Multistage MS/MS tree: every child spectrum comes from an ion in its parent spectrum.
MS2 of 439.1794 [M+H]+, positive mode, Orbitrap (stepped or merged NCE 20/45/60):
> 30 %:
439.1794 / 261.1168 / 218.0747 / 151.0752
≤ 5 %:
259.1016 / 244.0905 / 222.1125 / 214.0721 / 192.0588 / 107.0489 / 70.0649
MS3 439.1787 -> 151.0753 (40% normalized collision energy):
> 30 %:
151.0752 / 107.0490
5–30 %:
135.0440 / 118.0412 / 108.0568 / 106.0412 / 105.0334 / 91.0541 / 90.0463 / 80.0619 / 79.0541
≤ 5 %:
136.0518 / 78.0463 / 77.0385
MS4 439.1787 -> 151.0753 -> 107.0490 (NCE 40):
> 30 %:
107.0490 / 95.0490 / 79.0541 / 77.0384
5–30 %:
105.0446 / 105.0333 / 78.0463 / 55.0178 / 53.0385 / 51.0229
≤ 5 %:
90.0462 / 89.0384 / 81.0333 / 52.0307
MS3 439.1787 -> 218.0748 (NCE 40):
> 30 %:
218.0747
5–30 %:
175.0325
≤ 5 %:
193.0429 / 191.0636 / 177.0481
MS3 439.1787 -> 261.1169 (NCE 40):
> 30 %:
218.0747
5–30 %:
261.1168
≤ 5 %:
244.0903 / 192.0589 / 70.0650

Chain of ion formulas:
C23H27N4O3S+ -(C14H16N4OS)-> C9H11O2+ -(C2H4O)-> C7H7O+
C23H27N4O3S+ -(C12H15NO3)-> C11H12N3S+
C23H27N4O3S+ -(C10H10O3)-> C13H17N4S+
Formula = C23H26N4O3S
Name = 2-(3,4-DIMETHOXYPHENYL)-1-{4-[5-(4-METHYL-1,3-THIAZOL-2-YL)PYRIDIN-2-YL]PIPERAZIN-1-YL}ETHAN-1-ONE
Smiles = COc1ccc(CC(=O)N2CCN(c3ccc(-c4nc(C)cs4)cn3)CC2)cc1OC
